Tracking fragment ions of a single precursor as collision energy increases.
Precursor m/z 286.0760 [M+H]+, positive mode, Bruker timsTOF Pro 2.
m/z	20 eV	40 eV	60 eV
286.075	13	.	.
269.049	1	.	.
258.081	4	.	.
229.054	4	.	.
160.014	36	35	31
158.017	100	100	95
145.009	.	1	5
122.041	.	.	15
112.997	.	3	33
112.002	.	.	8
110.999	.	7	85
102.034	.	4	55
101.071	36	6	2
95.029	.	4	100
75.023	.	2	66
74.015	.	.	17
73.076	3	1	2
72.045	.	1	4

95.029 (C6H4F+) becomes the base peak at high energy, while 158.017 (C7H6ClFN+) holds that role at low energy.
What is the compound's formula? C12H13ClFN3O2
Any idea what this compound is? 4-{2-[(2-chloro-6-fluorophenyl)amino]acetyl}piperazin-2-one
Q: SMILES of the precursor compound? N1(C(=O)CNc2c(F)cccc2Cl)CCNC(=O)C1
